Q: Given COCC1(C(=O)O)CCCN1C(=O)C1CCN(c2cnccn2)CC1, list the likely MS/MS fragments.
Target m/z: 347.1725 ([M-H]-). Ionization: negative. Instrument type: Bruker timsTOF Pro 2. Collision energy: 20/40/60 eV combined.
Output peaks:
Dominant, >30%: [271.1565, 347.1730]
Intermediate, 5-30%: [80.0510, 82.0667, 94.0415, 158.0821, 188.0830]
Minor, <5%: [220.1081]
